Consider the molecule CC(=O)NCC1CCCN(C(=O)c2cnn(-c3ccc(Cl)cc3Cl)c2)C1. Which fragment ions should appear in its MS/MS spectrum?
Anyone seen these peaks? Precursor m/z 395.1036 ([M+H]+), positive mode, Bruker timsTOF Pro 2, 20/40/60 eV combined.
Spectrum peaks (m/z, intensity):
139.124 152 C8H15N2+
171.972 74
176.014 88
183.114 58 C9H15N2O2+
183.972 69
238.978 999 C10H5Cl2N2O+
395.103 334 C18H21Cl2N4O2+
Collision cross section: 195.2
